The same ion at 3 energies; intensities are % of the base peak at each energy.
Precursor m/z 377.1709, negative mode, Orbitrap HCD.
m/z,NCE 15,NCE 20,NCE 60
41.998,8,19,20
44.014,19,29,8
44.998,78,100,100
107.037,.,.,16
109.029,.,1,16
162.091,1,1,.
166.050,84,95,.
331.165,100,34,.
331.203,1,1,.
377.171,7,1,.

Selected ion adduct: [M+HCOO]-. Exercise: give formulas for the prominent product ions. 331.165 C18H23N2O4-; 166.050 C8H8NO3-; 109.029 C6H5O2-; 107.037 C6H5NO-; 44.014 CH2NO-; 41.998 CNO-. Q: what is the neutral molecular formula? C18H24N2O4. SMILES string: O(CCCC)c1ccc(NC(=O)NCCC(O)c2ccoc2)cc1.
